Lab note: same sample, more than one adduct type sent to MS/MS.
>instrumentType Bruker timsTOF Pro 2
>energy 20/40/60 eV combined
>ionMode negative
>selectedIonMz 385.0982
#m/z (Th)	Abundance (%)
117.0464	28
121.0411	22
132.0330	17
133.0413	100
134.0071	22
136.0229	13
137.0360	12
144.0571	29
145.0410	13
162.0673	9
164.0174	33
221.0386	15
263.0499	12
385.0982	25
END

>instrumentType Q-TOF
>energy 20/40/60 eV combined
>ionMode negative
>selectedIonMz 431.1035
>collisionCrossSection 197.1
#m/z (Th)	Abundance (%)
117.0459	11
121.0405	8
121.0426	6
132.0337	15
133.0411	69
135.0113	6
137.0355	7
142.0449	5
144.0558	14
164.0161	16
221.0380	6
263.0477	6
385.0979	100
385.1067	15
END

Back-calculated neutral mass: 386.1055 from 385.0982 as [M-H]-, 386.1053 from 431.1035 as [M+HCOO]-.
- Anyone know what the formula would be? C18H18N4O4S
- Fragment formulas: from the [M-H]- precursor, 164.0174 C8H6NOS-, 144.0571 C8H6N3-, 134.0071 C7H4NS-, 133.0413 C7H5N2O-, 117.0464 C7H5N2-
- So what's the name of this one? N-{2-[(2-nitrophenyl)amino]ethyl}-2-(3-oxo-3,4-dihydro-2H-1,4-benzothiazin-4-yl)acetamide
- SMILES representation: c1cccc([N+](=O)[O-])c1NCCNC(=O)CN1C(=O)CSc2ccccc21
